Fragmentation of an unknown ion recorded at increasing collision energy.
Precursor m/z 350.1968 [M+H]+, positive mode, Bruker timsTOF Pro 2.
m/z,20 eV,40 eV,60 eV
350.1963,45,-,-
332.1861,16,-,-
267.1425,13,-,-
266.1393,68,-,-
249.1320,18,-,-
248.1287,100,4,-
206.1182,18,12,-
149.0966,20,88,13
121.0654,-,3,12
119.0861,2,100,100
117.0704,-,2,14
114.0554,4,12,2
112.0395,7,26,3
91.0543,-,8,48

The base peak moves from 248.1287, C14H18NO3+, at the lowest energy to 119.0861, C9H11+, at the highest.
Determine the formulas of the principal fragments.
332.1861 C19H26NO4+; 266.1393 C14H20NO4+; 248.1287 C14H18NO3+; 206.1182 C12H16NO2+; 149.0966 C10H13O+; 121.0654 C8H9O+; 119.0861 C9H11+; 117.0704 C9H9+
Determine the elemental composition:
C19H27NO5
Report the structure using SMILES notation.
Cc1cc(C)c(OCC(=O)N(CCC(=O)O)C2CCOCC2)c(C)c1
